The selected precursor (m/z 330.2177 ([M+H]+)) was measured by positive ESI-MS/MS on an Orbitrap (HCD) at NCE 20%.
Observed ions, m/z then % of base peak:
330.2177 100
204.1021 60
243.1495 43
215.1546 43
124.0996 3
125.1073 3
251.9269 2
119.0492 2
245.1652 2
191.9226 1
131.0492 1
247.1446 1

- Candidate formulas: C19H27N3O2 (+0.3 ppm), C12H27N9S (-1.8 ppm), C14H30F3N3S (-2.5 ppm); 12 CHNOPSFCl formulas within 5 ppm
- what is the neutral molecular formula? C19H27N3O2
- Major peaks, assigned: 243.1495 C15H19N2O+; 215.1546 C14H19N2+; 204.1021 C12H14NO2+
- Detected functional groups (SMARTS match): amide; tertiary amine; benzene ring; piperazine; morpholine
- Which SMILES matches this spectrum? O=C(c1ccc(CN2CCOCC2)cc1)N1CCN(C2CC2)CC1
- Title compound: Bavisant
